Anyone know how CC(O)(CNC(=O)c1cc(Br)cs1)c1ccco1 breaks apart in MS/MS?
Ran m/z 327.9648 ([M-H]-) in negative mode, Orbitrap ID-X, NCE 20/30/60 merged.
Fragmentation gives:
big peaks (> 30 %): 41.9979 78.9181 160.9053 166.0497 | mid-size peaks (5–30 %): 98.0239 259.9367 327.9628 | small peaks (≤ 5 %): 70.0291
